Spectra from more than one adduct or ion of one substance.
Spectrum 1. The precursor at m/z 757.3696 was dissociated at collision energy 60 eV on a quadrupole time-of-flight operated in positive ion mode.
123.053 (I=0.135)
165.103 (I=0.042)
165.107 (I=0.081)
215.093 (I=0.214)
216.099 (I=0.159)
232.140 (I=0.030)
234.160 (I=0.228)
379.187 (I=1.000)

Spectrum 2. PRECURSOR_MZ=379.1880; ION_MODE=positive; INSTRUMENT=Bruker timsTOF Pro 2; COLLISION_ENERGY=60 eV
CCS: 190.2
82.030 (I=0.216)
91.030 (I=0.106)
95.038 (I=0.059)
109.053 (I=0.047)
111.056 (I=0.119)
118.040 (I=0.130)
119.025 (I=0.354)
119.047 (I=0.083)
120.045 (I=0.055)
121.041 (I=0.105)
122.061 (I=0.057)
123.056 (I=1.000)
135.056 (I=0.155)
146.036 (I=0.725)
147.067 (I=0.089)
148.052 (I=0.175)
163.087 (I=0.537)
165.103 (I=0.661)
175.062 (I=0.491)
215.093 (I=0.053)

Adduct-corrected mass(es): 378.1812 from 757.3696 as [2M+H]+, 378.1807 from 379.1880 as [M+H]+.
Question: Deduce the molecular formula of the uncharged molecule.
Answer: C20H22N6O2
Question: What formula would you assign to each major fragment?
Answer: from the [M+H]+ precursor, 175.062 C8H7N4O+; 165.103 C9H13N2O+; 163.087 C9H11N2O+; 146.036 C7H4N3O+; 123.056 C6H7N2O+
Question: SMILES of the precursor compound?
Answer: O=C(c1ccc2nncn2c1)N1CCC(Oc2cccnc2N2CCCC2)C1
